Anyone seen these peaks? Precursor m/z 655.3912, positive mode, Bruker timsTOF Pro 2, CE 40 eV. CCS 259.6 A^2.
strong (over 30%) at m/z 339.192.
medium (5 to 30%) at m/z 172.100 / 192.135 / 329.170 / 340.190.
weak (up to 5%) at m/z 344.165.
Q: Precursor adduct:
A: [2M+Na]+
Q: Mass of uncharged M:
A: 316.2012
Q: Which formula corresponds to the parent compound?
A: C16H24N6O
Q: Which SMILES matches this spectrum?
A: Cc1cc(NC(=O)NCCc2cn[nH]c2)nn1C1CCCCC1
